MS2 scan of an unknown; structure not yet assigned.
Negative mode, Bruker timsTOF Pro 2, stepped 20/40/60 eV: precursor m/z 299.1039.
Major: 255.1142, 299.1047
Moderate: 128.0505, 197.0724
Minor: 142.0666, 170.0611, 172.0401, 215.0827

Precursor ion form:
[M-H-H2O]-
What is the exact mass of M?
318.1216
Assigned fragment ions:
255.1142 C15H15N2O2-; 197.0724 C12H9N2O-; 128.0505 C9H6N-
State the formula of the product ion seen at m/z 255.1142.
C15H15N2O2-
Formula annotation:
C16H18N2O5
RDB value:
9
What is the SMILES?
C1(C(=O)N2CCOC(C(=O)O)C2)Cc2ccccc2N1C(C)=O
